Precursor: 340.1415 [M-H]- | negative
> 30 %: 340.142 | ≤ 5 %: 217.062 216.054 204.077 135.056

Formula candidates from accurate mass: C17H19N5O3 (0.0 ppm), C13H23F3N3O2P (+2.3 ppm), C12H19F4N5O2 (+3.8 ppm); 22 CHNOPSFCl formulas within 5 ppm. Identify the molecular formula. C17H19N5O3. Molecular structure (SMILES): N(C(=O)C1CC(=O)N(C)C1c1ccnn1C)c1cccc(C(N)=O)c1. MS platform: Orbitrap ID-X. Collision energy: 20% (normalized).
